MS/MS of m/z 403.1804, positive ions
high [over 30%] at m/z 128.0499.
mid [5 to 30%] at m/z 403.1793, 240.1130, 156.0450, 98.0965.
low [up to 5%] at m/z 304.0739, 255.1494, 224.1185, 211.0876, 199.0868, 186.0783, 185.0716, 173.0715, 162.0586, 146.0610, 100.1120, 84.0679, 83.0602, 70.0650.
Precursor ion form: [M+H]+
Exact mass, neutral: 402.1726
State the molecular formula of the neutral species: C20H26N4O3S
What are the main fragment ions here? 240.1130 C14H14N3O+, 224.1185 C14H14N3+, 173.0715 C10H9N2O+, 162.0586 C6H12NO2S+, 156.0450 C10H6NO+, 128.0499 C9H6N+, 98.0965 C6H12N+
Candidate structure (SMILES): c1(C(=O)N2CCN(S(=O)(=O)N3CCCCCC3)CC2)ccc2ccccc2n1
Compound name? 2-[4-(azepane-1-sulfonyl)piperazine-1-carbonyl]quinoline
Which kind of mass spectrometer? Bruker timsTOF Pro 2
CE: 40 eV
CCS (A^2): 191.2
